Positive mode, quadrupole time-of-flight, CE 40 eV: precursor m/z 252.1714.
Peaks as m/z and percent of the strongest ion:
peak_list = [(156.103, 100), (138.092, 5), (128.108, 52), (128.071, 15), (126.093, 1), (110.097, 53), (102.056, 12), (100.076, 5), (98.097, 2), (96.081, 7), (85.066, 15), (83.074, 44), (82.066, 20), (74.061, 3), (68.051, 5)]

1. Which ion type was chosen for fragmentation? [M+H]+
2. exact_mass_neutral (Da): 251.1634
3. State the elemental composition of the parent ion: C13H22N3O2+
4. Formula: C13H21N3O2
5. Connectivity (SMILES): Cc1cc(C)n(C2CCCN(C(C)C(=O)O)C2)n1
